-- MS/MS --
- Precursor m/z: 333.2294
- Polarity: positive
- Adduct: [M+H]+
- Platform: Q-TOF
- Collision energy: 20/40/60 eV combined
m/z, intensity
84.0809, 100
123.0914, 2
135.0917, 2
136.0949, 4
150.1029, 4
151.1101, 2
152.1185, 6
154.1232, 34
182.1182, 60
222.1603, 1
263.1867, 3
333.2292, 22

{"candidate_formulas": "C11H28N10S (+0.6 ppm), C18H28N4O2 (+2.7 ppm), C17H33ClN2O2 (-2.8 ppm), C17H32O6 (+6.7 ppm), C15H29F5N2 (-8.9 ppm); 14 CHNOPSFCl formulas within 10 ppm", "formula": "C18H28N4O2", "diagnostic_ions": "84.0809 = tetrahydropyridinium (piperidine type)", "rdbe": "7", "smiles": "CCCC(=O)N1CCCCC1C(=O)NCc1ccnc(N(C)C)c1"}
